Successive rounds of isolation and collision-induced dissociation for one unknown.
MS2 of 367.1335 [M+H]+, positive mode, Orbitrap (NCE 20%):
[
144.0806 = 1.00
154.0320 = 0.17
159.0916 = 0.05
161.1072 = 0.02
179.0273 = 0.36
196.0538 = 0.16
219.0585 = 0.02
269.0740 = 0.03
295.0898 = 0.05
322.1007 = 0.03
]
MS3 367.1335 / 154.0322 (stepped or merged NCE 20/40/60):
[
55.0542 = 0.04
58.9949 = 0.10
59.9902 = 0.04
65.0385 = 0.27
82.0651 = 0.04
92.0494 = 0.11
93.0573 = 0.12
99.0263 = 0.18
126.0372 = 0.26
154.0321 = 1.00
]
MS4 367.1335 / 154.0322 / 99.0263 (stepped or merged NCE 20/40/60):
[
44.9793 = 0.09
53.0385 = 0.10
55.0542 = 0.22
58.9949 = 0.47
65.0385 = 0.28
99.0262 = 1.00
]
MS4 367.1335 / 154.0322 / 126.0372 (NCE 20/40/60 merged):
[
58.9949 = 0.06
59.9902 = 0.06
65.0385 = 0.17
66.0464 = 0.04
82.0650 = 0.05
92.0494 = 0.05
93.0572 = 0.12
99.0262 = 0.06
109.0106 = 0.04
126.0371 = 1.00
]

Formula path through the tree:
C18H19N6OS+, minus C11H11N5 gives C7H8NOS+, minus C2HNO gives C5H7S+
C18H19N6OS+, minus C11H11N5 gives C7H8NOS+, minus CO gives C6H8NS+
Q: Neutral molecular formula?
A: C18H18N6OS
Q: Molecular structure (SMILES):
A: c12ccccc1c(CCNC(=O)c1c(-n3cnnn3)sc(C)c1C)c[nH]2
